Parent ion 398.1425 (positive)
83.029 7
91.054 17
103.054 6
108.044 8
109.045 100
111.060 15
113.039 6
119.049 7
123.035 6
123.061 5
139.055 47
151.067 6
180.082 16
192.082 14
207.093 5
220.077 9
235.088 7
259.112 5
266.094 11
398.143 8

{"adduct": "[M+H]+", "candidate_formulas": "C20H17F2N5O2 (+0.5 ppm), C17H18F3N5O3 (-2.4 ppm), C10H24ClF3N7O2P (-4.4 ppm), C13H28N5O3PS2 (-4.8 ppm); 66 CHNOPSFCl formulas within 5 ppm", "formula": "C20H17F2N5O2", "smiles": "Cc1c(-c2nc(Cc3cccc(F)c3)no2)nnn1CCOc1ccc(F)cc1", "instrument": "Orbitrap ID-X", "collision_energy": "merged NCE 20/30/60"}
